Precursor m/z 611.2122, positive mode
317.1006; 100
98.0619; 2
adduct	[2M+Na]+
neutral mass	294.1117
formula	C16H14N4O2
fragments	317.1006 C16H14N4NaO2+
groups	amide; benzene ring; pyridine; pyrazole
smiles	O=C(Cn1cccn1)Nc1ccnc(Oc2ccccc2)c1
instrument	Bruker timsTOF Pro 2
collision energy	20/40 eV combined
ccs	260.7
